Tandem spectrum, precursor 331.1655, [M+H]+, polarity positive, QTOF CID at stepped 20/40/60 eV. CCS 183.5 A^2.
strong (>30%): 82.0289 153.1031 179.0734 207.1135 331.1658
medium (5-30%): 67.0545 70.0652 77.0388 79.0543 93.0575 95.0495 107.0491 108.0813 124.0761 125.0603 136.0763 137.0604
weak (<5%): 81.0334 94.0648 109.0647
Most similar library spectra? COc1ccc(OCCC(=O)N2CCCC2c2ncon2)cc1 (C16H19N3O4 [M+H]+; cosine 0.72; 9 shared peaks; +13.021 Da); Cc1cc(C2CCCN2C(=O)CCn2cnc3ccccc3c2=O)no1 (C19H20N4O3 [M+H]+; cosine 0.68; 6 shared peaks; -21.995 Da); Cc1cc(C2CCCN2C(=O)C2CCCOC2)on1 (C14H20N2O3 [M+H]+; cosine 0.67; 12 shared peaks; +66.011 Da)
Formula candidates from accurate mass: C18H22N2O4 (+0.8 ppm), C12H23N6O3P (+3.9 ppm), C13H28FO6P (-7.7 ppm); 48 CHNOPSFCl formulas within 10 ppm
Identify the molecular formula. C18H22N2O4
How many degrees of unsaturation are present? 9
SMILES: COc1cccc(OCCC(=O)N2CCCC2c2cc(C)no2)c1
